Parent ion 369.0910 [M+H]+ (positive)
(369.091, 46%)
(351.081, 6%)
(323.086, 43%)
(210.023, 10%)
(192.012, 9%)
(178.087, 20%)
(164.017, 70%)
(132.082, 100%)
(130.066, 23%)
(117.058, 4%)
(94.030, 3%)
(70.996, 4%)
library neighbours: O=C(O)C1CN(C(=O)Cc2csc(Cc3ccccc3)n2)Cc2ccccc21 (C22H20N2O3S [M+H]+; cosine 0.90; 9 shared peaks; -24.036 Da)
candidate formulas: C19H14ClFN4O (-0.8 ppm), C19H16N2O4S (+1.8 ppm), C18H19Cl2FN2O (-5.8 ppm), C19H19ClF2OS (+6.5 ppm); 152 CHNOPSFCl formulas within 10 ppm
formula: C19H16N2O4S
fragments: 323.086 C18H15N2O2S+, 178.087 C10H12NO2+, 164.017 C8H6NOS+, 132.082 C9H10N+, 130.066 C9H8N+
groups: carboxylic acid, amide, benzene ring, furan, thiazole
smiles: C(C(=O)N1Cc2ccccc2CC1C(=O)O)c1csc(-c2ccoc2)n1
name: 2-{2-[2-(furan-3-yl)-1,3-thiazol-4-yl]acetyl}-1,2,3,4-tetrahydroisoquinoline-3-carboxylic acid
instrument: Bruker timsTOF Pro 2
collision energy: 20/40/60 eV combined
ccs: 182.9
